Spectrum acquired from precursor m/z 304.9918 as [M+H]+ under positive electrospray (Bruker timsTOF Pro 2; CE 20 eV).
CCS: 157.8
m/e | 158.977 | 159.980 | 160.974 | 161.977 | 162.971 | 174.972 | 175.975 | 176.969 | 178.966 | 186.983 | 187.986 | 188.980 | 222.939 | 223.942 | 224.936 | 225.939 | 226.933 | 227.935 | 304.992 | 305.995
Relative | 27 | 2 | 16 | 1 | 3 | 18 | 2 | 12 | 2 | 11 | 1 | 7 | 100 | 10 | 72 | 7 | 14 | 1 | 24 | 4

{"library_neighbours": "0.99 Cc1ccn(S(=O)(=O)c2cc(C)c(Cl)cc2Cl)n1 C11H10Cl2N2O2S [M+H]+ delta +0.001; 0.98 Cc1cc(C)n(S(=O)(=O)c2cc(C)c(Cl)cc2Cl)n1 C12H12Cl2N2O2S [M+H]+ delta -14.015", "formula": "C11H10Cl2N2O2S", "precursor_ion": "C11H11Cl2N2O2S+", "fragments": "222.939 C7H5Cl2O2S+, 158.977 C7H5Cl2+", "smiles": "Cc1ccn(S(=O)(=O)c2ccc(Cl)c(C)c2Cl)n1"}
